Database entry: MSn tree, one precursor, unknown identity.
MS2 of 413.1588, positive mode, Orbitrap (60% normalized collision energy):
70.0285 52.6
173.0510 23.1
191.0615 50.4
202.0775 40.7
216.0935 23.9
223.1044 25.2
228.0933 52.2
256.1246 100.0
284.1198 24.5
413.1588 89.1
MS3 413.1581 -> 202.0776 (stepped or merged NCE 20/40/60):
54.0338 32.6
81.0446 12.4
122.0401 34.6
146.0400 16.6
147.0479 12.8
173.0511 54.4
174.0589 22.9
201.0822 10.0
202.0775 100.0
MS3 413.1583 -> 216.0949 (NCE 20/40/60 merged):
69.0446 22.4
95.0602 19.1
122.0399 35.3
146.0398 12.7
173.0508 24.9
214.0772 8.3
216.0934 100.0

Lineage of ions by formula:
C22H20F3N4O+ -(C11H11F2NO)-> C11H9FN3+
Identify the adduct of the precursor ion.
[M+H]+
So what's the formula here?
C22H19F3N4O
What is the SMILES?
O=C(Nc1cc(F)cc(F)c1)C1CCCN(c2ccnc(-c3ccc(F)cc3)n2)C1
